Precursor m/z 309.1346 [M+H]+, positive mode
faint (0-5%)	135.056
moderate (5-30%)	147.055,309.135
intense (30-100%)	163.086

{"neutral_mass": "308.1273", "candidate_formulas": "C17H16N4O2 (0.0 ppm), C13H21FO7 (+0.6 ppm), C11H21ClF4N2O (-1.7 ppm), C14H25FO2S2 (-2.2 ppm), C12H19F3N4S (-3.0 ppm); 19 CHNOPSFCl formulas within 5 ppm", "formula": "C17H16N4O2", "smiles": "O=C(NCCCn1cnc2ccccc2c1=O)c1ccncc1", "instrument": "Orbitrap ID-X", "collision_energy": "20% (normalized)"}
